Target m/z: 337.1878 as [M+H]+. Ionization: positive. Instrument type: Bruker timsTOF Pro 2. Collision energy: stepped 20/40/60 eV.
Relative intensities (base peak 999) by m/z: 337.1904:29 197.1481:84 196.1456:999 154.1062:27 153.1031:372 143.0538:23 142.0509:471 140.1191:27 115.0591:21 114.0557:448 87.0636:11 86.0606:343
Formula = C16H24N4O4
Smiles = CCc1nnc(C2CCCN(C(=O)CN3CCOCC3=O)C2C)o1
